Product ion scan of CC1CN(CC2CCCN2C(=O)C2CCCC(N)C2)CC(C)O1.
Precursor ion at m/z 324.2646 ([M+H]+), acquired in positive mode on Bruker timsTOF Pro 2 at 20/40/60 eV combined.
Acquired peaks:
**tall (over 30%)** 324.265, 192.139, 84.081
**medium (5 to 30%)** 209.165, 199.181, 307.238, 81.070, 138.092, 109.065, 164.107, 79.054
**short (up to 5%)** 126.092, 306.255
